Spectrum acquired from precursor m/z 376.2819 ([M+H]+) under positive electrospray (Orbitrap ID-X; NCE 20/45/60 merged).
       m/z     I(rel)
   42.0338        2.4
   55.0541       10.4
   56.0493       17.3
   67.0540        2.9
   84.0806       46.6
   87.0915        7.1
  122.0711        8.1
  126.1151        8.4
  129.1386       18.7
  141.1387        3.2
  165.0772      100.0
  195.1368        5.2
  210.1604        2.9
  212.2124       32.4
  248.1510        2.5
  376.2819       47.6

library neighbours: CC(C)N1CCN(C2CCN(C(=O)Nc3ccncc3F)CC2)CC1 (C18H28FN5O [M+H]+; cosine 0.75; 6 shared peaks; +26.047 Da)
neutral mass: 375.2747
formula: C19H33N7O
diagnostic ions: 84.0806 = tetrahydropyridinium (piperidine type)
groups: tertiary amine, urea, piperidine, piperazine
smiles: CC(C)N1CCN(C2CCN(C(=O)NC3CCc4ncnn4C3)CC2)CC1
